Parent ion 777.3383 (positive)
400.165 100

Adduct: [2M+Na]+
Formula: C22H23N3O3
Instrument: Bruker timsTOF Pro 2
Collision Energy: 60 eV
Ccs: 272.5
